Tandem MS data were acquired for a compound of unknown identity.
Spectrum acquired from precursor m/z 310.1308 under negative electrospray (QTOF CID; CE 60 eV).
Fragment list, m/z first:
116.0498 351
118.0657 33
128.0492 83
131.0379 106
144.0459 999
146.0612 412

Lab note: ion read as [M-H]-, so M = 310.1308 + 1.0073 = 311.1381 Da.
25 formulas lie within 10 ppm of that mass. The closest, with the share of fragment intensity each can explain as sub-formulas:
C16H17N5O2 -0.5 ppm, 100%
C16H25NOS2 +1.0 ppm, 100%
C11H18ClN9 +2.3 ppm, 100%
C15H21NO6 +3.8 ppm, 100%
C14H16F3N5 +7.4 ppm, 100%
No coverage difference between C16H17N5O2 and C11H18ClN9 was observed; formula = C16H17N5O2 (-0.5 ppm, RDBE 11).
Interpreting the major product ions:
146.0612 C9H8NO-, loss of C7H8N4O
144.0459 C9H6NO-, loss of C7H10N4O
131.0379 C6H3N4-, loss of C10H13NO2
128.0492 C9H6N-, loss of C7H10N4O2
116.0498 C8H6N-, loss of C8H10N4O2
Best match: O=C1CC(C(=O)NCc2nnc3n2CCC3)c2ccccc2N1 [C16H17N5O2]
